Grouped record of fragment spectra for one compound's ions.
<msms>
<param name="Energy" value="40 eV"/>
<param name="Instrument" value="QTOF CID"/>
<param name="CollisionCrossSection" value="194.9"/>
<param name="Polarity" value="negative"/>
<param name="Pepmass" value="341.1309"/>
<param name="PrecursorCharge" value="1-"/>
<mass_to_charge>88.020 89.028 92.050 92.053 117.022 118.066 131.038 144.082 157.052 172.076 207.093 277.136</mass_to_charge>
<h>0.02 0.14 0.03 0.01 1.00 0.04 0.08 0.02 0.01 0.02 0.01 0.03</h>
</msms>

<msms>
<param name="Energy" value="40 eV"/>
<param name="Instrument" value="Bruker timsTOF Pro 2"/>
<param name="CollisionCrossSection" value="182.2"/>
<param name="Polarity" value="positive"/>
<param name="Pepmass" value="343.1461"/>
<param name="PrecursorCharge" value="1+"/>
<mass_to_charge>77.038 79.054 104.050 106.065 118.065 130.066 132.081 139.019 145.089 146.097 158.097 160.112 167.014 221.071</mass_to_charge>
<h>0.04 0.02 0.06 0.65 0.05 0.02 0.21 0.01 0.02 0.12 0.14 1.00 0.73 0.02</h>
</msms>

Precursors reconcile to 342.1382 from 341.1309 as [M-H]-; 342.1388 from 343.1461 as [M+H]+.
1. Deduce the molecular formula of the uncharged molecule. C19H19FN2O3
2. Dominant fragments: from the [M+H]+ precursor, 167.014 C8H4FO3+; 160.112 C11H14N+; 158.097 C11H12N+; 132.081 C9H10N+; 106.065 C7H8N+
3. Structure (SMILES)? O=C(O)c1ccc(C(=O)NCC2CCCN2c2ccccc2)c(F)c1
4. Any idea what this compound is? 3-fluoro-4-({[(2S)-1-phenylpyrrolidin-2-yl]methyl}carbamoyl)benzoic acid
